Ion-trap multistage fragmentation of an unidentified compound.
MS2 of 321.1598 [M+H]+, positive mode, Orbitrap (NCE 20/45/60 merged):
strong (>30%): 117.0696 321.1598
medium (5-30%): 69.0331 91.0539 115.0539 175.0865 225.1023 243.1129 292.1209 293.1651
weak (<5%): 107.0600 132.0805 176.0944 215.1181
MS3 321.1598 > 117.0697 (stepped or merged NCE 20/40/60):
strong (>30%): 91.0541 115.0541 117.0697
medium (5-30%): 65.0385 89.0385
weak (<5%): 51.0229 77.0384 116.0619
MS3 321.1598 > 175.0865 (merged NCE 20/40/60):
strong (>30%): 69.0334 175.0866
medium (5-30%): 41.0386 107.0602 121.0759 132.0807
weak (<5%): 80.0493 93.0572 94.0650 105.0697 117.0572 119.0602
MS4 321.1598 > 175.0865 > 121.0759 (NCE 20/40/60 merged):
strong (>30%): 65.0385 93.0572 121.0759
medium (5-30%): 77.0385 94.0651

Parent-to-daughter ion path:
C20H21N2O2+ -(C11H12N2O2)-> C9H9+
C20H21N2O2+ -(C10H10O)-> C10H11N2O+ -(C3H2O)-> C7H9N2+
Assigned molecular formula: C20H20N2O2. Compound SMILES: O=C1CCCN1c1ccc(NC(=O)C2(c3ccccc3)CC2)cc1.
